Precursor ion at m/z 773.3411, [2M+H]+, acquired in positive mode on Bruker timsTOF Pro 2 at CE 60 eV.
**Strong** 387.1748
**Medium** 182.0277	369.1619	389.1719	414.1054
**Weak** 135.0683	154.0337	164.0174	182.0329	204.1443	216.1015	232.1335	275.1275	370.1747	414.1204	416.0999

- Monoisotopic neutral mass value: 386.1664
- Which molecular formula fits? C21H26N2O3S
- What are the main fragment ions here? 182.0277 C8H8NO2S+, 164.0174 C8H6NOS+
- Enter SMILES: COc1ccccc1CC1CCN(C(=O)c2cnc(C3CCCO3)s2)CC1
